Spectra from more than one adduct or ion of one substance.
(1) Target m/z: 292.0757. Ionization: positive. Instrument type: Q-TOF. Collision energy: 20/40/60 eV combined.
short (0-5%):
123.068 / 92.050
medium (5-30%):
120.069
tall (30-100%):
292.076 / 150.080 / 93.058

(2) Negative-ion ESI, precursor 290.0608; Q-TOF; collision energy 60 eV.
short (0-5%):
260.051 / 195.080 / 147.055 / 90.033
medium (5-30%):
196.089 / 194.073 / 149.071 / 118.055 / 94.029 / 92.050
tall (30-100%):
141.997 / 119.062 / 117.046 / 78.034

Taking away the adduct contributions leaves 291.0684 from 292.0757 as [M+H]+; 291.0681 from 290.0608 as [M-H]-.
State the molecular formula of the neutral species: C13H13N3O3S
Major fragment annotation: from the [M+H]+ precursor, 150.080 C8H10N2O+; 120.069 C7H8N2+; 93.058 C6H7N+
Structural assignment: O=S(=O)(Nc1cnc2c(c1)COCC2)c1cccnc1
